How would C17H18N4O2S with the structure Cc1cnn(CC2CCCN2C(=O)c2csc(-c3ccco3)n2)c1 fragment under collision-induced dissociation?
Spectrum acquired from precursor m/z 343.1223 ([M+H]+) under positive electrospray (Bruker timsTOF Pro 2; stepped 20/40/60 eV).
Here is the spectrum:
big peaks (above 30% of base peak) at m/z 261.0702 177.9967 106.0292.
mid-size peaks (5-30%) at m/z 343.1231 263.0679 150.0017.
small peaks (below 5%) at m/z 179.9936.
CCS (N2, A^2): 182.5
